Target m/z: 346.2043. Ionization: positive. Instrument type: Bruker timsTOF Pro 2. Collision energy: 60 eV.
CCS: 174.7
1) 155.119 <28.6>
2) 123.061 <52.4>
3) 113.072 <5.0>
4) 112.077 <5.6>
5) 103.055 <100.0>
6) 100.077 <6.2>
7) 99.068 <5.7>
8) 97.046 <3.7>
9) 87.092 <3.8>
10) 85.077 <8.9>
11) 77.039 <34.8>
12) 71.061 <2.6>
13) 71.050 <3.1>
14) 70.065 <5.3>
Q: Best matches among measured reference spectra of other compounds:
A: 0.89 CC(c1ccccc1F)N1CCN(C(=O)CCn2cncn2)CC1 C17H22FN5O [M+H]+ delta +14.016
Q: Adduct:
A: [M+H]+
Q: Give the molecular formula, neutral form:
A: C18H24FN5O
Q: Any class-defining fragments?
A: 77.039 = phenyl
Q: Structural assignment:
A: C1CN(C(C)c2ccccc2F)CCN1C(=O)CCCn1cncn1
